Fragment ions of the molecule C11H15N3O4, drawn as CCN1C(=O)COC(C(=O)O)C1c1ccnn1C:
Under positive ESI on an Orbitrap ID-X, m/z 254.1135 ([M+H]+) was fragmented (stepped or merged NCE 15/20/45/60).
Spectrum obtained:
42.0337  6
44.0493  3
56.0492  8
58.0649  5
68.0491  6
83.0600  62
86.0597  5
95.0600  3
100.0753  21
109.0757  5
123.0550  6
125.0706  6
208.1080  4
210.1237  5
236.1029  4
254.1133  100
